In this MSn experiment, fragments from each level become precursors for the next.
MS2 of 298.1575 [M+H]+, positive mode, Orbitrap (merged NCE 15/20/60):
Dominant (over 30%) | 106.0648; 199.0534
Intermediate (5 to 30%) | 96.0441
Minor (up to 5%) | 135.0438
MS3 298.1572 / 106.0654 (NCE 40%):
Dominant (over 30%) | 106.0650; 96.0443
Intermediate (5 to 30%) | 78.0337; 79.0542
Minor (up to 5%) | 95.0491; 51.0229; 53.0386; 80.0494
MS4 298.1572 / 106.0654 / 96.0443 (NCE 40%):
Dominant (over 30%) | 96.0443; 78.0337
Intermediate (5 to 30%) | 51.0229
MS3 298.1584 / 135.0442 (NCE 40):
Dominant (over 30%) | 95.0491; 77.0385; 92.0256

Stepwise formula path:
C14H24N3O2S+, minus C7H16N2O2S gives C7H8N+
- Elemental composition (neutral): C14H23N3O2S
- Molecular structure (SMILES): CC1CCN(S(=O)(=O)N(C)C(C)c2ccccn2)CC1
